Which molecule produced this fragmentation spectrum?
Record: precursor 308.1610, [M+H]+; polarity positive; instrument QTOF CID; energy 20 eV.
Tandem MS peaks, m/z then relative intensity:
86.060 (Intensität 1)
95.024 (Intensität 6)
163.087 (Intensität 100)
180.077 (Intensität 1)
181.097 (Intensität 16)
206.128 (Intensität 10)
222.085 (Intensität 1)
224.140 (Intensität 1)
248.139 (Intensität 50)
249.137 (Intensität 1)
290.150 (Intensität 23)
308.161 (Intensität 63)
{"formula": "C15H21N3O4", "smiles": "c1cc(C(=O)N2CCOCC2CC(=O)O)nn1C1CCCC1"}
